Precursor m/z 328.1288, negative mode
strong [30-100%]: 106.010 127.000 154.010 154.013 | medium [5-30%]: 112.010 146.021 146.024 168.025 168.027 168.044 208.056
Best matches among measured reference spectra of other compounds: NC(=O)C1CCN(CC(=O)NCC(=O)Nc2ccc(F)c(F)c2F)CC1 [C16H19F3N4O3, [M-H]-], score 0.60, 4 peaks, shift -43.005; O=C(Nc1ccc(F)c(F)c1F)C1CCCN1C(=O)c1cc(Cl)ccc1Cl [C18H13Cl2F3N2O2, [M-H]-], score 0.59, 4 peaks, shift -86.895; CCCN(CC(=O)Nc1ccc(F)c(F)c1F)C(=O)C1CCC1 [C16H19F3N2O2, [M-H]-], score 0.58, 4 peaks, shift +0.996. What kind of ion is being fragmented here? [M-H]-. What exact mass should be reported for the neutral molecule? 329.1351. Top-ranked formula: C15H18F3N3O2. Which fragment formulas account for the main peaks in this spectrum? 146.021 C6H3F3N-; 106.010 C6HFN-. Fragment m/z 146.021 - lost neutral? C9H14N2O2. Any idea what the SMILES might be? CN(C)C(=O)N1CCC(C(=O)Nc2cc(F)c(F)cc2F)CC1. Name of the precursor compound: N1,N1-dimethyl-N4-(2,4,5-trifluorophenyl)piperidine-1,4-dicarboxamide. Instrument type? Bruker timsTOF Pro 2. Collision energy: 60 eV. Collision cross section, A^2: 177.7.
